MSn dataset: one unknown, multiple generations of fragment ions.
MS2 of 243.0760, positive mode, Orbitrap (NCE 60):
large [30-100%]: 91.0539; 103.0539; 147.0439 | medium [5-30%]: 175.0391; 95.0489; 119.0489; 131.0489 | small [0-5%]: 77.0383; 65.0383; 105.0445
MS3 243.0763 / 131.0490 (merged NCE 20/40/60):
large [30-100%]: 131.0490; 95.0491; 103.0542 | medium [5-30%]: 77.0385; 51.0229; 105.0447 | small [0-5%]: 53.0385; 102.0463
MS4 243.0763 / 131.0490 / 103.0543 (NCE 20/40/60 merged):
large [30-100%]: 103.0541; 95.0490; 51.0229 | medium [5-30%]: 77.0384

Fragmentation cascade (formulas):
C13H11N2O3+, minus C4H4N2O2 gives C9H7O+, minus CO gives C8H7+
adduct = [M+H]+
formula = C13H10N2O3
smiles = c1cnn(Cc2c(C(=O)O)oc3ccccc23)c1
name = 3-(1H-pyrazol-1-ylmethyl)-1-benzofuran-2-carboxylic acid
